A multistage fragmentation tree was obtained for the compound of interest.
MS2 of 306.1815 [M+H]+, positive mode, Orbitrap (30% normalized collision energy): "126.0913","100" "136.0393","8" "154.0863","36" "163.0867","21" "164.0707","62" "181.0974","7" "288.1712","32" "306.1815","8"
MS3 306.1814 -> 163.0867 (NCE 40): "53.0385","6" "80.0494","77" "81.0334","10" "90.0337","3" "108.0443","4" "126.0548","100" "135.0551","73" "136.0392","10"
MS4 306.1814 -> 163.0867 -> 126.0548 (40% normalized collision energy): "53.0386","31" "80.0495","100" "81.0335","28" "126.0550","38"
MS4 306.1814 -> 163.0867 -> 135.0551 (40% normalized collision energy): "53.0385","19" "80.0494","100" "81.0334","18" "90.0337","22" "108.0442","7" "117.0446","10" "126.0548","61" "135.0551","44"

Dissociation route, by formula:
C16H24N3O3+ -(C7H13NO2)-> C9H11N2O+ -(C2H4)-> C7H7N2O+
Question: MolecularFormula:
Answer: C16H23N3O3
Question: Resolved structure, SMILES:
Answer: CCOc1cccc(CC(=O)NC2CCC(=O)NC2(C)C)n1
